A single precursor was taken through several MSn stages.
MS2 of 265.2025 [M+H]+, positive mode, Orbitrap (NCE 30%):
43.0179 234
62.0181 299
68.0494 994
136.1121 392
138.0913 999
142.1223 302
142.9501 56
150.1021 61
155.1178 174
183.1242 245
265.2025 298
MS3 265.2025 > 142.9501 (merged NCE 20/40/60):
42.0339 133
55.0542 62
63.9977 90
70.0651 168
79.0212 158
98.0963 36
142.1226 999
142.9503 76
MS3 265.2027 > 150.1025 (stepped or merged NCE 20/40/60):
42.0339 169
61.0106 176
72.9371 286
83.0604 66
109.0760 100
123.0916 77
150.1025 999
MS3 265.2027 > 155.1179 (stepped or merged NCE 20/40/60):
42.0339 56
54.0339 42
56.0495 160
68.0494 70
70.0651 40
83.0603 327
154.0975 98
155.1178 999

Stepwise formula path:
C14H25N4O+ -(C6H13NO)-> C8H12N3+
FORMULA: C14H24N4O
SMILES: CC1(Cn2cc(CNC3CCCCC3)nn2)COC1
